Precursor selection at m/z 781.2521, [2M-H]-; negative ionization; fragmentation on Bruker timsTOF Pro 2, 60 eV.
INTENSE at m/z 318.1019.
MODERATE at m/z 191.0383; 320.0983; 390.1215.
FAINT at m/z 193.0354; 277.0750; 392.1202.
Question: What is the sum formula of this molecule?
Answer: C19H22ClN3O4
Question: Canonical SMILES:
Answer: Cc1nn(-c2ccc(Cl)cc2)cc1C(=O)N(CCC(=O)O)CC1CCCO1
